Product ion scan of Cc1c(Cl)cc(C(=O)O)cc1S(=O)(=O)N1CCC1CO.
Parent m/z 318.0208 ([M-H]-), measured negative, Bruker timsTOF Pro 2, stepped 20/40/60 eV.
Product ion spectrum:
large, above 30% of base peak at m/z 245.9998 188.9784 318.0207.
medium, 5-30% at m/z 125.0164 274.0312 203.9896 227.9889.
small, below 5% at m/z 218.0051.
Ion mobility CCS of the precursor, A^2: 165.1
